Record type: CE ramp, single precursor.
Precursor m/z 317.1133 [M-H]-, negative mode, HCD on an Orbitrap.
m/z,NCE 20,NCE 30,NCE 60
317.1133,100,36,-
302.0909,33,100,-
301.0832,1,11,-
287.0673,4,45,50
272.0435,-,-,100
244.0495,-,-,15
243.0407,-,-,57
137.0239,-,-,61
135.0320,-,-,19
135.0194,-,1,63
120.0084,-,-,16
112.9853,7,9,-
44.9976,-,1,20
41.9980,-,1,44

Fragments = 302.0909 C15H14N2O5-, 301.0832 C15H13N2O5-, 287.0673 C14H11N2O5-, 135.0320 C7H5NO2-, 135.0194 C6H3N2O2-, 120.0084 C6H2NO2-, 41.9980 CNO-
Formula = C16H18N2O5
Smiles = COc1ccc(NC(=O)c2cc(OC)c(OC)c(OC)c2)cn1
